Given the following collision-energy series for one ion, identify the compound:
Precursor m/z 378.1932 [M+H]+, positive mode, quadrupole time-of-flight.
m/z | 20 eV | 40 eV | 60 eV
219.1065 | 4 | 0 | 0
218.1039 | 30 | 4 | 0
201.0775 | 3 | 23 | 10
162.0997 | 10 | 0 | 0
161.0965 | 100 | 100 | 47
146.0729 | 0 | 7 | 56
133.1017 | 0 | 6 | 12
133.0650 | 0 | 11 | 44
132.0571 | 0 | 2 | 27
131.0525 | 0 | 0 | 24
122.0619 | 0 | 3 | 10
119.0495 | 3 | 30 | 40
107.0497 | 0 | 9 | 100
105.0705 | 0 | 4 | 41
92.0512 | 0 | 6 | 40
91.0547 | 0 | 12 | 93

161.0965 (C11H13O+) rules the low-energy spectrum, and 107.0497 (C7H7O+) rules the high-energy one.
1. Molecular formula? C21H23N5O2
2. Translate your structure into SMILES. CC1(C)CC(NC(=O)Nc2ccn(Cc3ccncc3)n2)c2ccccc2O1
